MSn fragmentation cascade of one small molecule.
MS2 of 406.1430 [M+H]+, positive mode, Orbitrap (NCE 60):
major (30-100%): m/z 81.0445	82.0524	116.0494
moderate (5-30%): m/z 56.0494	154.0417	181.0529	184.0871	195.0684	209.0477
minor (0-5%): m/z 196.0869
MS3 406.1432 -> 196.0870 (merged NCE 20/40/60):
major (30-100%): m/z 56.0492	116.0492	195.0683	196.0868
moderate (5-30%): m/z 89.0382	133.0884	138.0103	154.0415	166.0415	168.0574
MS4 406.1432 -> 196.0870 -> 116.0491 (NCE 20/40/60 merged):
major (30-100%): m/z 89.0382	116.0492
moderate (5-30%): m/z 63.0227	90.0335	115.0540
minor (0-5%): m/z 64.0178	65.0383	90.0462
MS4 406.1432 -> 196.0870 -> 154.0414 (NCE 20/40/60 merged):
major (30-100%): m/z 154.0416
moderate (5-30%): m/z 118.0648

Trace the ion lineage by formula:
C22H21ClN5O+ -(C10H11ClN2O)-> C12H10N3+ -(C4H4N2)-> C8H6N+
What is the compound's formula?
C22H20ClN5O
Suggested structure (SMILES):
N#Cc1ccc(Cn2cncc2CN2CCN(c3cccc(Cl)c3)C(=O)C2)cc1
